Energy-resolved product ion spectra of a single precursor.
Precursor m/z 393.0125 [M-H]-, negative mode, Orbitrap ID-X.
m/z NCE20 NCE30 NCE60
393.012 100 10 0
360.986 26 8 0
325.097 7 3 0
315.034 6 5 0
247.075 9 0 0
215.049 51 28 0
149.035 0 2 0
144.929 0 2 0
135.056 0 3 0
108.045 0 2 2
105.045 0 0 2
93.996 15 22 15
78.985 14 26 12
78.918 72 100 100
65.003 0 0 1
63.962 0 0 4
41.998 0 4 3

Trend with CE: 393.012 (C13H18BrN2O5S-) dominant early, 78.918 (Br-) dominant late.
{"fragments": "360.986 C12H14BrN2O4S-; 215.049 C8H11N2O3S-; 93.996 CH4NO2S-; 78.985 CH3O2S-; 78.918 Br-", "formula": "C13H19BrN2O5S", "smiles": "COC1(CNC(=O)c2ccc(Br)o2)CCN(S(C)(=O)=O)CC1"}
